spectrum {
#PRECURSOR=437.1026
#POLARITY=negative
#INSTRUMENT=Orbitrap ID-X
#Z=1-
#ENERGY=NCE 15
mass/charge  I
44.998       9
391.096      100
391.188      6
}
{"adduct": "[M+HCOO]-", "formula": "C21H17ClN4O2", "neutral_losses": "CH2O2 (formic acid from the adduct) to 391.096", "rdbe": "15", "smiles": "O=C(NCc1cccc(Cl)c1)c1cccn1Cc1nc(-c2ccccc2)no1"}
